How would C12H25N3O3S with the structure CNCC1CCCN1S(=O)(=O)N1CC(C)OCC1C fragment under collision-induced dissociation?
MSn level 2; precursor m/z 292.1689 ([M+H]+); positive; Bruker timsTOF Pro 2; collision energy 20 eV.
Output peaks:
116.107=44 167.118=4 177.070=100 179.067=6 292.169=7
